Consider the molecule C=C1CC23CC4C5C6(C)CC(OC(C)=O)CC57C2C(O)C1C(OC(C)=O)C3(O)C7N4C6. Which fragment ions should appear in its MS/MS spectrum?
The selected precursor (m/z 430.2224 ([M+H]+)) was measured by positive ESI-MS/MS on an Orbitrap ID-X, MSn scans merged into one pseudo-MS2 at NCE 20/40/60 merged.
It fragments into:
msms:
- [77.0385, 8, "C6H5+"]
- [89.0385, 9, "C7H5+"]
- [91.0541, 16, "C7H7+"]
- [105.0698, 36]
- [115.0541, 37]
- [143.0729, 15]
- [144.0807, 75]
- [152.0620, 9]
- [264.1747, 51, "C19H22N+"]
- [292.1698, 48, "C20H22NO+"]
- [310.1802, 53, "C20H24NO2+"]
- [430.2221, 100, "C24H32NO6+"]
